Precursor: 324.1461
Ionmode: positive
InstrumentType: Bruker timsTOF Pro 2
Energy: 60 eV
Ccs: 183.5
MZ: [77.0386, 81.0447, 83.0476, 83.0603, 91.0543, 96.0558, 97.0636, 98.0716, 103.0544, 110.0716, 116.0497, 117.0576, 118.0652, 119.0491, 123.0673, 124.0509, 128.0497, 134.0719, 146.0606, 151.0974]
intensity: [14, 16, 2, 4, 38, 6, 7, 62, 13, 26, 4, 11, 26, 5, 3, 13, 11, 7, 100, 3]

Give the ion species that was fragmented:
[M+H]+
What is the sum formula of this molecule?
C17H17N5O2
Best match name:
N-[1-(2-cyanoethyl)-3-methyl-1H-pyrazol-5-yl]-2-(2-oxo-2,3-dihydro-1H-indol-6-yl)acetamide
Proposed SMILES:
Cc1cc(NC(=O)Cc2ccc3c(c2)NC(=O)C3)n(CCC#N)n1
